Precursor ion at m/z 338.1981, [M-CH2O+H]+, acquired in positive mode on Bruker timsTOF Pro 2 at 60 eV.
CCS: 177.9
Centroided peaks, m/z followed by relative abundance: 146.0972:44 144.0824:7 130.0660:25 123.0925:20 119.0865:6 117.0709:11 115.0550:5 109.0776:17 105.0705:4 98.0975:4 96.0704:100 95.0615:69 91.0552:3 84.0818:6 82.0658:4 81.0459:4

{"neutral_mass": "367.2008", "precursor_ion": "C19H24N5O+", "fragments": "144.0824 C10H10N+, 130.0660 C9H8N+, 123.0925 C7H11N2+, 109.0776 C6H9N2+, 96.0704 C5H8N2+, 95.0615 C5H7N2+, 84.0818 C5H10N+, 81.0459 C4H5N2+", "diagnostic_ions": "91.0552 = benzyl/tropylium, 84.0818 = tetrahydropyridinium (piperidine type)", "formula": "C20H25N5O2", "rdbe": "11", "groups": "amide; methoxy; tertiary amine; benzene ring; piperidine; pyrimidine", "smiles": "COc1ccnc(NC2CCN(CC(=O)N3CCc4ccccc43)CC2)n1"}
